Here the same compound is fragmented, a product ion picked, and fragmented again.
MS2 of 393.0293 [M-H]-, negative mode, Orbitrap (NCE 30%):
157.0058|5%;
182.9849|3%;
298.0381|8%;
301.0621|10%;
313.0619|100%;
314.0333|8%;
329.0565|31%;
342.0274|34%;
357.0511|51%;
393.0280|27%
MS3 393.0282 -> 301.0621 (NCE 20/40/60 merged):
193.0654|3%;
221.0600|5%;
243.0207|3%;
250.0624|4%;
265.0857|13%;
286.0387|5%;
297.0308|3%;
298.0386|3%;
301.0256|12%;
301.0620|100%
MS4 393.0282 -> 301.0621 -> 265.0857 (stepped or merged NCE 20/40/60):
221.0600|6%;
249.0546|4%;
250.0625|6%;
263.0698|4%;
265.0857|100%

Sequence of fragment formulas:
C19H15Cl2O5- -(C2HClO2)-> C17H14ClO3- -(ClH)-> C17H13O3-
{"formula": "C19H16Cl2O5", "class": "Phenylpropanoids and polyketides > Depsides and depsidones", "smiles": "CC=C(C)c1c(Cl)c(O)c(C)c2c1Oc1cc(O)c(Cl)c(C)c1C(=O)O2", "name": "Ustin II"}
